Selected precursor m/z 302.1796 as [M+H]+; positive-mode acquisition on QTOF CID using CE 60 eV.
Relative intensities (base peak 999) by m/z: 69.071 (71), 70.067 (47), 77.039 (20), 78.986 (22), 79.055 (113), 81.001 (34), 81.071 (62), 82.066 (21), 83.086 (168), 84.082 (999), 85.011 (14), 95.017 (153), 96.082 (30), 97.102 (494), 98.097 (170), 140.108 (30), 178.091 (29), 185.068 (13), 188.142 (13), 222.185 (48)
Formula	C15H27NO3S
Smiles	CC(CS(C)(=O)=O)N(C(=O)CC1CCCCC1)C1CC1
